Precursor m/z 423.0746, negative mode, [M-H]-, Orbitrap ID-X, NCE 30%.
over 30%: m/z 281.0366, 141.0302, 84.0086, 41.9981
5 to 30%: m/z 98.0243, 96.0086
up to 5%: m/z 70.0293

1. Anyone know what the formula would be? C18H15F3N4O3S
2. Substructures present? amide, carbamate, benzene ring, thiophene, pyrazole, trifluoromethyl
3. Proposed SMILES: Cc1nn(-c2cccc(C(F)(F)F)c2)c2sc(C(=O)NCC3CNC(=O)O3)cc12
